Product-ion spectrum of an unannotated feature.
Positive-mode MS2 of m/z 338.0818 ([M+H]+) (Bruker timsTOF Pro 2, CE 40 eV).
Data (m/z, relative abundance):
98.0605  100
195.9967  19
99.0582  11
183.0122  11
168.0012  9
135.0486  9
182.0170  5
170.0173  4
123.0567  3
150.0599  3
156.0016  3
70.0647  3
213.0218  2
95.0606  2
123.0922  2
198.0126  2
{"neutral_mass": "337.0742", "fragments": "98.0605 C5H8NO+", "diagnostic_ions": "70.0647 = pyrrolinium (proline/pyrrolidine immonium)", "formula": "C14H13ClFN5O2", "rdbe": "10", "groups": "amide, lactam, benzene ring, aryl fluoride, aryl chloride", "smiles": "CN1CC(NC(=O)c2cn(-c3cccc(Cl)c3F)nn2)CC1=O"}
